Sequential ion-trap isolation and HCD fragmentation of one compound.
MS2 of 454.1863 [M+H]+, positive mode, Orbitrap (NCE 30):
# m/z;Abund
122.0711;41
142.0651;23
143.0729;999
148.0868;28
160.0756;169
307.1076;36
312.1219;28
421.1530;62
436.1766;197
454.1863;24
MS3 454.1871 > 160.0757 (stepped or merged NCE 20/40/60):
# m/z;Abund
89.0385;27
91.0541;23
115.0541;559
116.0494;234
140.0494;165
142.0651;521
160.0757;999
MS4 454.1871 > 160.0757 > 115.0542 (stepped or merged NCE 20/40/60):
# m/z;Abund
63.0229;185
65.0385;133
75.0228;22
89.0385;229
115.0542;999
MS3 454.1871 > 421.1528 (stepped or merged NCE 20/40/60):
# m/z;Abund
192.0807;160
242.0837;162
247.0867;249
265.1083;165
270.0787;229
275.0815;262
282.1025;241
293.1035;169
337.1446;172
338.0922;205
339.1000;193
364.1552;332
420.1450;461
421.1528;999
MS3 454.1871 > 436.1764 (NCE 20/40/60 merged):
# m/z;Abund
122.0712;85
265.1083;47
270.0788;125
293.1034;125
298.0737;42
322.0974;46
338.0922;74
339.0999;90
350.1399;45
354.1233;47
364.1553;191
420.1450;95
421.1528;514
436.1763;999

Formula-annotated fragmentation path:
C26H24N5O3+ -(C16H14N4O2)-> C10H10NO+ -(CH3NO)-> C9H7+
C26H24N5O3+ -(CH5O)-> C25H19N5O2+
C26H24N5O3+ -(H2O)-> C26H22N5O2+
Question: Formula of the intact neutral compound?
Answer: C26H23N5O3
Question: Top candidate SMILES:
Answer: COc1ccc(NC(=O)c2cc(C)nc3cc(C)nn23)cc1OCc1ccc2ccccc2n1
